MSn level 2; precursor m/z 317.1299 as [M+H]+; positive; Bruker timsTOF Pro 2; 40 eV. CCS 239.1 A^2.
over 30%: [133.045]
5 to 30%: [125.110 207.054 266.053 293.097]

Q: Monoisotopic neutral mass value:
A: 316.1223
Q: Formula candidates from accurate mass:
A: C17H17FN2O3 (+1.0 ppm), C10H17FN8OS (-1.2 ppm), C12H17F5N2O2 (+5.1 ppm); 52 CHNOPSFCl formulas within 10 ppm
Q: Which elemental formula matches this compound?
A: C17H17FN2O3
Q: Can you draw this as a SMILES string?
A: NC(=O)C1CCN(C(=O)c2ccc(-c3ccc(F)cc3)o2)CC1
Q: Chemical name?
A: 1-[5-(4-fluorophenyl)furan-2-carbonyl]piperidine-4-carboxamide
